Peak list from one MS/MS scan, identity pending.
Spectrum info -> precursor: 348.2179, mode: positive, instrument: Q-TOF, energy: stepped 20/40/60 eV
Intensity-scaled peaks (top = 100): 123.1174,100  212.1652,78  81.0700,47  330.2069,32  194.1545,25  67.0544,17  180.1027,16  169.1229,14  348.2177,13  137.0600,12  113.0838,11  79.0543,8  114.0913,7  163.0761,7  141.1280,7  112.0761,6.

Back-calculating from [M+H]+, 348.2179 - 1.0073 yields a neutral mass of 347.2106 Da.
Only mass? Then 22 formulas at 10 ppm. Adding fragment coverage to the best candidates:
C13H29N7O2S +0.8 ppm, 98%
C20H29NO4 +2.8 ppm, 100%
C14H30N5O3P +5.8 ppm, 98%
With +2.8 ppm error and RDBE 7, C20H29NO4 fits the fragments better than the alternatives.
Interpretation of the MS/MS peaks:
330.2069 C20H28NO3+, loss of water (H2O)
212.1652 C12H22NO2+, loss of C8H8O2
194.1545 C12H20NO+, loss of C8H10O3
180.1027 C10H14NO2+, loss of C10H16O2
123.1174 C9H15+, loss of C11H15NO4
81.0700 C6H9+, loss of C14H21NO4
67.0544 C5H7+, loss of C15H23NO4
Candidate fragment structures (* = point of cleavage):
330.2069 *C1CCC(C(C)(C)C(=O)N2CCOc3cc(OC)ccc3C2)CC1
180.1027 *N1CCOc2cc(OC)ccc2C1
123.1174 *C1CCC(C(*)(C)C)CC1
81.0700 *C1CCC(*)CC1
In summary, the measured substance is COc1ccc2c(c1)OCCN(C(=O)C(C)(C)C1CCC(O)CC1)C2, of composition C20H29NO4.
